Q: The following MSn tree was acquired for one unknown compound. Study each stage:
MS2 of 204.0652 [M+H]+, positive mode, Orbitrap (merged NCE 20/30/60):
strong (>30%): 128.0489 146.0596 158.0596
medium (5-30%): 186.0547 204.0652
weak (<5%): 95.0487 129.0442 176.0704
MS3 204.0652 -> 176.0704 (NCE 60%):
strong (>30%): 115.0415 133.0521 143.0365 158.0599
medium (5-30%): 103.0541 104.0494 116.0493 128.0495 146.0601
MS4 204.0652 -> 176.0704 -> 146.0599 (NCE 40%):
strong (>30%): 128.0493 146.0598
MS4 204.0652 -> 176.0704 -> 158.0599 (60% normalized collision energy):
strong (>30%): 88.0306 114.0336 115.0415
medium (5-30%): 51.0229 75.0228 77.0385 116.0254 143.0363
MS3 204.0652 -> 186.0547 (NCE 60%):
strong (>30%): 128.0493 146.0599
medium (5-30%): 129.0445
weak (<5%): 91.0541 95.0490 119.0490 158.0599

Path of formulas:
C11H10NO3+ -(CO)-> C10H10NO2+ -(CH2O)-> C9H8NO+
C11H10NO3+ -(CO)-> C10H10NO2+ -(H2O)-> C10H8NO+
C11H10NO3+ -(H2O)-> C11H8NO2+
{"formula": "C11H9NO3", "smiles": "O=C(O)Cn1ccc2ccccc2c1=O", "name": "2-(1-OXOISOQUINOLIN-2(1H)-YL)ACETIC ACID"}
